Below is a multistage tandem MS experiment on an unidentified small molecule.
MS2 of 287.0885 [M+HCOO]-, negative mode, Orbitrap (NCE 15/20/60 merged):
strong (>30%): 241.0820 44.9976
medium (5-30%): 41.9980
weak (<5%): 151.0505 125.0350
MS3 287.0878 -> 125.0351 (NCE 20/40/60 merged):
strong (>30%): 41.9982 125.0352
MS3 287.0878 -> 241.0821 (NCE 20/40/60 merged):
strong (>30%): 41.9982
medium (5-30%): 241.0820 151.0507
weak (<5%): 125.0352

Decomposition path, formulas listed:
C11H15N2O7- -(C6H10O5)-> C5H5N2O2-
C11H15N2O7- -(CH2O2)-> C10H13N2O5-
Question: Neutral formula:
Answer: C10H14N2O5
Question: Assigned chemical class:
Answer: Pyrimidine nucleosides / Pyrimidine 2-deoxyribonucleosides
Question: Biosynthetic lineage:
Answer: Carbohydrates; Nucleosides; Pyrimidine nucleos(t)ides
Question: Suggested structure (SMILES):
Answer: Cc1cn(C2CC(O)C(CO)O2)c(=O)[nH]c1=O
Question: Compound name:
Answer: Telbivudine
Question: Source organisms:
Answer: Streptomyces piomogenus, Homo sapiens, Fritillaria thunbergii, Fritillaria przewalskii and others
